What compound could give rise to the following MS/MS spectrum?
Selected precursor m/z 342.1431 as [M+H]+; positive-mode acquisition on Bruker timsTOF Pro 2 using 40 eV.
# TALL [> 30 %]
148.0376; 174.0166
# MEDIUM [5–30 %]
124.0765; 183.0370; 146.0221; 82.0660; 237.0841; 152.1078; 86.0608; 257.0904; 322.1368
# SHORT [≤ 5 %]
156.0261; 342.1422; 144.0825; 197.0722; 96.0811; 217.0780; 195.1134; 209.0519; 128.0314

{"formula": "C16H18F3N3O2", "smiles": "O=C(c1ccncc1C(F)(F)F)N1CCC(N2CCCC2=O)CC1"}
